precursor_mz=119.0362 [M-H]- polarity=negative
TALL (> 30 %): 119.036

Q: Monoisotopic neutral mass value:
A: 120.0436
Q: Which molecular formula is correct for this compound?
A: C5H4N4
Q: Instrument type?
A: Orbitrap ID-X
Q: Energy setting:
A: 20% (normalized)
